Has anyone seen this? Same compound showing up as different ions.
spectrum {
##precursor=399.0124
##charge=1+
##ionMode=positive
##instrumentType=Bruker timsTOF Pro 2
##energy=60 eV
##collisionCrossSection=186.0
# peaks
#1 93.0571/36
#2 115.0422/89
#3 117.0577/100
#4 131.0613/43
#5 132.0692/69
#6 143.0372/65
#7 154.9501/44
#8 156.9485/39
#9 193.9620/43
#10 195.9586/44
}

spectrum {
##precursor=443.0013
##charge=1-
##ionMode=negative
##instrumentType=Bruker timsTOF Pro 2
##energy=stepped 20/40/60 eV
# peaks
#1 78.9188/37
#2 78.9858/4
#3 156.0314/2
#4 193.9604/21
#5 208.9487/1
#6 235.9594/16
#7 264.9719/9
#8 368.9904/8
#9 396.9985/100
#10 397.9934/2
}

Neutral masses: 398.0051 from 399.0124 as [M+H]+; 398.0031 from 443.0013 as [M+HCOO]-.
1. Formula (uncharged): C14H15BrN4O3S
2. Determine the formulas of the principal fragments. from the [M+HCOO]- precursor, 396.9985 C14H14BrN4O3S-, 78.9858 CH3O2S-, 78.9188 Br-
3. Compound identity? 1-(3-bromophenyl)-N-(3-methyl-1,1-dioxo-1lambda6-thiolan-3-yl)-1H-1,2,3-triazole-4-carboxamide
4. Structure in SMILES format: CC1(NC(=O)c2cn(-c3cccc(Br)c3)nn2)CCS(=O)(=O)C1
